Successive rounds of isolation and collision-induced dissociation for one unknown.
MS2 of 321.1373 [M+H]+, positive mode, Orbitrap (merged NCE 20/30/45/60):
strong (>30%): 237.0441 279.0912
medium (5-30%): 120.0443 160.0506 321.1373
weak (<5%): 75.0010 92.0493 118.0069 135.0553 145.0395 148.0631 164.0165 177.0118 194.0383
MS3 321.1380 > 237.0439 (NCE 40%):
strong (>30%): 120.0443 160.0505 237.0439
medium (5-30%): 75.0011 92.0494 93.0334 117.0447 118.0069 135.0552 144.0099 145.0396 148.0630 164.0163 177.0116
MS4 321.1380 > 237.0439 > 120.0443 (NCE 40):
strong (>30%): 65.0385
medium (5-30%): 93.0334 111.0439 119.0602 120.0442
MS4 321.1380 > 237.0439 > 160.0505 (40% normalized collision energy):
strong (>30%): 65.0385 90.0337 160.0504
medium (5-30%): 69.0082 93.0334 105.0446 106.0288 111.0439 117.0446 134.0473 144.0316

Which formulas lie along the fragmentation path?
C15H21N4O2S+ -(C6H12)-> C9H9N4O2S+
FORMULA: C15H20N4O2S
SMILES: CCCSc1n[nH]c(=O)nc1Nc1ccccc1OC(C)C
